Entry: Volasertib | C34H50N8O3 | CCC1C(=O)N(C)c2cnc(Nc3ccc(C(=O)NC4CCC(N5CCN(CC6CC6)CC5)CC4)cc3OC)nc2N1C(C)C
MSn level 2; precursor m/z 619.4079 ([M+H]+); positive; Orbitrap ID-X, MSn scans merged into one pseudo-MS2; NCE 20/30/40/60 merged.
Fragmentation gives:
(81.070, 36%) / (141.138, 10%) / (282.135, 57%) / (297.122, 11%) / (312.145, 19%) / (314.161, 75%) / (325.142, 15%) / (340.141, 15%) / (357.167, 11%) / (382.187, 22%) / (479.276, 100%) / (619.407, 37%)
